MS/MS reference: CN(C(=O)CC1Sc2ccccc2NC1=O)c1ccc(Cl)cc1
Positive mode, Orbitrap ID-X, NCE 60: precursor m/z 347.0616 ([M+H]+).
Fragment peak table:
127.0183 / 3
136.0215 / 57
142.0418 / 2
150.0372 / 8
160.0215 / 3
164.0164 / 100
178.0321 / 3
188.0165 / 11
